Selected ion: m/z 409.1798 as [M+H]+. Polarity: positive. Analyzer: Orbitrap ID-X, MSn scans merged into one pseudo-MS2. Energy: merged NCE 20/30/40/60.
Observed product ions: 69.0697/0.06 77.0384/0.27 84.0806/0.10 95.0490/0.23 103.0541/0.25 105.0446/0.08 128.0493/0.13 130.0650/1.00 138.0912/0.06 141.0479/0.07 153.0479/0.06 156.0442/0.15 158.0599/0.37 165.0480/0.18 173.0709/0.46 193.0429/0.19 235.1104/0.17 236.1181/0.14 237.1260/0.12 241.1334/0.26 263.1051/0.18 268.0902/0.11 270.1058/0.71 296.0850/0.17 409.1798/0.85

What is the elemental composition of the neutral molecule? C21H24N6OS. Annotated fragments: 153.0479 C7H9N2S+, 141.0479 C6H9N2S+, 105.0446 C6H5N2+, 95.0490 C6H7O+, 84.0806 C5H10N+, 77.0384 C6H5+, 69.0697 C5H9+. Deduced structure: c1(C)cc(C)nc(SCc2c(C(=O)NC3CCCC3)nnn2-c2ccccc2)n1.
